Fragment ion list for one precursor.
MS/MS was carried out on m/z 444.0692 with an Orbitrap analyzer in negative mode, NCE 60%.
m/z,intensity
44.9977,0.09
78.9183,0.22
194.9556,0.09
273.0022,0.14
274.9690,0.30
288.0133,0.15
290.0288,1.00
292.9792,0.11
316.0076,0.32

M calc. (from [M+Cl]-): 444.0692 - 34.9694 = 409.0998 Da
The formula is C18H24BrN3O3 (-0.7 ppm, RDBE 8).
Product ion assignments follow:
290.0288 C13H13BrN3-, loss of C5H11ClO3
288.0133 C13H11BrN3-, loss of C5H13ClO3
273.0022 C13H10BrN2-, loss of C5H14ClNO3
194.9556 C7H4BrN2-, loss of C11H20ClNO3
78.9183 Br-, loss of C18H24ClN3O3; bromide
44.9977 CHO2-, loss of C17H23BrClN3O
Solution: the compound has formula C18H24BrN3O3 and SMILES CC(C)(C)OC(=O)N1C2CCC(C2)C1C(=O)Nc1ccc(Br)cc1N.
The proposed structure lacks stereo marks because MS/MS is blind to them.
